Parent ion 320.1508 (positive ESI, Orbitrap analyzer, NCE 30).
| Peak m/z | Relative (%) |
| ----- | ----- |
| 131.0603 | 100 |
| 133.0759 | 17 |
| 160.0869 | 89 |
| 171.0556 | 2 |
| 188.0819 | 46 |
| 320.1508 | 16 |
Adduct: [M+H]+
Formula: C18H17N5O
Smiles: Cc1nc2ccccc2n1Cc1nc2ccccc2n1CC(N)=O
